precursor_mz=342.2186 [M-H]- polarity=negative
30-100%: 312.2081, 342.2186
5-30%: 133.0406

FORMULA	C20H29N3O2
PRECURSOR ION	C20H28N3O2-
SMILES	CN(CC12CC3CC(CC(C3)C1)C2)C(=O)c1cn[nH]c1C1CCOC1
INSTRUMENT	Orbitrap ID-X
COLLISION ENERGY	NCE 60
